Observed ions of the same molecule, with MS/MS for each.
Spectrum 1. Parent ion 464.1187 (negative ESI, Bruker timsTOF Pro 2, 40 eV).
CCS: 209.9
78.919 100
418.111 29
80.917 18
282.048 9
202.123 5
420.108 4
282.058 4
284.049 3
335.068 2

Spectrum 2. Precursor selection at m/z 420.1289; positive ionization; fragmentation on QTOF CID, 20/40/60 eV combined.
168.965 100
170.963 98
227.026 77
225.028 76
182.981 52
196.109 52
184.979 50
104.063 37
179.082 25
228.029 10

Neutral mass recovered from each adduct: 419.1205 from 464.1187 as [M+HCOO]-; 419.1216 from 420.1289 as [M+H]+.
Formula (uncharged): C20H26BrN3O2. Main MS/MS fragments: from the [M+H]+ precursor, 225.028 C11H14Br+, 196.109 C9H14N3O2+, 182.981 C8H8Br+, 179.082 C9H11N2O2+. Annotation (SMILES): O=C(CCCc1nc(C2CC2)no1)NC(C)(c1ccc(Br)cc1)C(C)C. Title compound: N-[2-(4-bromophenyl)-3-methylbutan-2-yl]-4-(3-cyclopropyl-1,2,4-oxadiazol-5-yl)butanamide.
